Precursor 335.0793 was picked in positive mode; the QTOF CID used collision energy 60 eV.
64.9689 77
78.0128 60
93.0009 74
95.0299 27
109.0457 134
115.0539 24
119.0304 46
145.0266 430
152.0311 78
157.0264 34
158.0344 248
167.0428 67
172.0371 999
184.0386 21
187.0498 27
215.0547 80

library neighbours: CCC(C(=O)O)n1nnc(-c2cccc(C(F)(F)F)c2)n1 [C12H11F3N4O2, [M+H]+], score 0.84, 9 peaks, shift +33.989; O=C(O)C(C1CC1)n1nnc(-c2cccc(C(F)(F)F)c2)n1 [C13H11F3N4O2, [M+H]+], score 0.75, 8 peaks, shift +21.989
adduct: [M+H]+
formula: C12H13F3N4O2S
fragments: 215.0547 C8H6F3N4+, 145.0266 C7H4F3+, 93.0009 C2H5O2S+, 64.9689 HO2S+
smiles: FC(F)(F)c1cccc(-c2nnn(CCS(=O)(=O)CC)n2)c1
name: 2-[2-(ethanesulfonyl)ethyl]-5-[3-(trifluoromethyl)phenyl]-2H-1,2,3,4-tetrazole
